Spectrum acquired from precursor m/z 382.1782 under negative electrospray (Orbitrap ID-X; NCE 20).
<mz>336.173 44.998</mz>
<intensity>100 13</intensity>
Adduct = [M+HCOO]-
Formula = C17H24FN3O3
Fragments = 336.173 C17H23FN3O3-
Neutral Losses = CH2O2 (formic acid from the adduct) to 336.173
Groups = amide, alcohol, tertiary amine, benzene ring, piperazine, aryl fluoride
Smiles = CCC(CO)N1CCN(C(=O)c2cc(NC(C)=O)ccc2F)CC1
